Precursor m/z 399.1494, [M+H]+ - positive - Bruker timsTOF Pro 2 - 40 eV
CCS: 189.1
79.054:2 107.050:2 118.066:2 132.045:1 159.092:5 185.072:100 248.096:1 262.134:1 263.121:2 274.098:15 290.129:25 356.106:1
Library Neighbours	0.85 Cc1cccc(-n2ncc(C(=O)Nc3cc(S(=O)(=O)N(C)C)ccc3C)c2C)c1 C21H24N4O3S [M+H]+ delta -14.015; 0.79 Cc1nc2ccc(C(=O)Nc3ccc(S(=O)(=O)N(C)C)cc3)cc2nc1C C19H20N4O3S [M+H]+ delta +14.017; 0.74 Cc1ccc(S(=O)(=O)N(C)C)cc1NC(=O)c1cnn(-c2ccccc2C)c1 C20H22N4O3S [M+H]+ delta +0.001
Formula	C20H22N4O3S
Smiles	Cc1ccc(NC(=O)c2cnn(-c3ccccc3)c2C)cc1S(=O)(=O)N(C)C
